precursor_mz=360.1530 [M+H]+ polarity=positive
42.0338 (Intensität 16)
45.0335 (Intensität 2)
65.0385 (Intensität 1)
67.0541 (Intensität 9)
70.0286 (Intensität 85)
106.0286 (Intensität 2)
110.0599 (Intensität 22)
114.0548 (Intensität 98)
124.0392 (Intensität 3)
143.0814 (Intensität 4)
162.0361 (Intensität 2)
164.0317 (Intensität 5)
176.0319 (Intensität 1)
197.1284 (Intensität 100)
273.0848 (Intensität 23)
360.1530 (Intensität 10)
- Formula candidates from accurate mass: C16H20F3N3O3 (+0.1 ppm), C12H30N3O3PS2 (-2.5 ppm), C13H21N5O7 (+4.5 ppm); 39 CHNOPSFCl formulas within 5 ppm
- Formula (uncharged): C16H20F3N3O3
- Which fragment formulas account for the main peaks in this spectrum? 197.1284 C10H17N2O2+, 114.0548 C5H8NO2+, 70.0286 C3H4NO+
- Neutral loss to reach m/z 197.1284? C6H4F3NO
- Structure, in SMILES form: O=C(N1CCOCC1)N1CCC(COc2cccc(C(F)(F)F)n2)C1
- Instrument: Orbitrap ID-X, MSn scans merged into one pseudo-MS2
- Which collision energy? stepped or merged NCE 15/20/30/40/60
